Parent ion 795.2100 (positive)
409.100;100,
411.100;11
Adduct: [2M+Na]+
Formula: C20H19FN2O3S
Instrument: Bruker timsTOF Pro 2
Collision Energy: 40 eV
Ccs: 268.3
